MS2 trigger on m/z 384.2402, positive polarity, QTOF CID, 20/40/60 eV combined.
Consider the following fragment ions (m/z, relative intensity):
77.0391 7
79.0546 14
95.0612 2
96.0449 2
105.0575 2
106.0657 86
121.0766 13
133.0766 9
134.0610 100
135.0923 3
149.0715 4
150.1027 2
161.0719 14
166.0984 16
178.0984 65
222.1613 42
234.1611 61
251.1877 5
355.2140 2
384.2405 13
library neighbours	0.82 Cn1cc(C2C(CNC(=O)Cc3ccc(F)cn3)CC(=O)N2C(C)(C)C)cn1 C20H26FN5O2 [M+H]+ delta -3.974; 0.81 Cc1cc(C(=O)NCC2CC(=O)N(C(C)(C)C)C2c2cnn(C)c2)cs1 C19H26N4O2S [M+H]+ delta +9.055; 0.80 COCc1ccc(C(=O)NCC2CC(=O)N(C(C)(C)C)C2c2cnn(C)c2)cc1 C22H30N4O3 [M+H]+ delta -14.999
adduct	[M+H]+
formula	C21H29N5O2
groups	amide; lactam; pyrazole
smiles	[nH]1ccc(C(=O)NCC2CC(=O)N(C(C)(C)C)C2c2cnn(C)c2)c1C1CC1
